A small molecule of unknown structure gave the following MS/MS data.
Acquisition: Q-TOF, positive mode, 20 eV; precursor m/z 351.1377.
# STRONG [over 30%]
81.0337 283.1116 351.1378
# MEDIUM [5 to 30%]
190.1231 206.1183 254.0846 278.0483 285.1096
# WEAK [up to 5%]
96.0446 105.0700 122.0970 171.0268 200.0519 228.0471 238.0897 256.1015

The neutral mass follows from [M+H]+ as 351.1377 - 1.0073 = 350.1304 Da.
Of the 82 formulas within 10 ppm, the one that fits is C17H22N2O4S (+1.1 ppm, RDBE 8).
What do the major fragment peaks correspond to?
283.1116 C13H19N2O3S+, loss of C4H4O
278.0483 C13H12NO4S+, loss of diethylamine (C4H11N)
256.1015 C12H18NO3S+, loss of C5H5NO
254.0846 C12H16NO3S+, loss of C5H7NO
190.1231 C12H16NO+, loss of C5H7NO3S
81.0337 C5H5O+, loss of C12H18N2O3S
All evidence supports C17H22N2O4S with the connectivity CCN(CC)C(=O)c1cc(S(=O)(=O)NCc2ccco2)ccc1C.
